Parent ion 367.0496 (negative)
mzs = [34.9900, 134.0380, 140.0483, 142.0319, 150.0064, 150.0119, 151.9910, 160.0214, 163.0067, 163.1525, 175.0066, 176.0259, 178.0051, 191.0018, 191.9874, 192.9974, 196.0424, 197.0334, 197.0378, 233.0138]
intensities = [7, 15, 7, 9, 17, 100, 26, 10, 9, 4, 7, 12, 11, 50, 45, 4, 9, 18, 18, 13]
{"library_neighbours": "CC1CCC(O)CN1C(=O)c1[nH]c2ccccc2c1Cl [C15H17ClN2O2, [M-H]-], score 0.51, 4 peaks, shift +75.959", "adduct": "[M-H]-", "neutral_mass": "368.0575", "formula": "C16H14ClFN2O5", "fragments": "178.0051 C9H5ClNO-, 176.0259 C10H7ClN-, 160.0214 C9H3FNO-", "smiles": "Cc1onc(-c2c(F)cccc2Cl)c1C(=O)N1CCOC(C(=O)O)C1", "instrument": "Bruker timsTOF Pro 2", "collision_energy": "60 eV", "ccs": "186.8"}
